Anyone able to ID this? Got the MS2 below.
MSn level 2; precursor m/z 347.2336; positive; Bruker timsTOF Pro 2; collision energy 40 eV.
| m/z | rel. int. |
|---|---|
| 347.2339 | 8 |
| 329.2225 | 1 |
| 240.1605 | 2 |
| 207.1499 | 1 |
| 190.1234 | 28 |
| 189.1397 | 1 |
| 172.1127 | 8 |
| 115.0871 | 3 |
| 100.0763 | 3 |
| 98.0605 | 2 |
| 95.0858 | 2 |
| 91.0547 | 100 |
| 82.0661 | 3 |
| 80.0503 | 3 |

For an [M+H]+ ion, the uncharged species has mass 347.2336 - 1.0073 = 346.2263 Da.
Elemental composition C20H30N2O3 (+2.0 ppm, RDBE 7), picked from 20 formulas within 10 ppm.
Subformula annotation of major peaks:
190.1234 C12H16NO+, loss of C8H15NO2
172.1127 C12H14N+, loss of C8H17NO3
115.0871 C5H11N2O+, loss of C15H20O2
91.0547 C7H7+, loss of C13H24N2O3; benzyl/tropylium
80.0503 C5H6N+, loss of C15H25NO3
Substructure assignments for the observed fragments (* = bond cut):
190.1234 *CC1CC(O)CN1Cc1ccccc1
172.1127 *CC1CC(*)CN1Cc1ccccc1
115.0871 *NCC1CC(O)CN1*
91.0547 *Cc1ccccc1
Answer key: N-[(1-benzyl-4-hydroxypyrrolidin-2-yl)methyl]-2-cyclohexyl-2-hydroxyacetamide (C20H30N2O3); SMILES O=C(NCC1CC(O)CN1Cc1ccccc1)C(O)C1CCCCC1
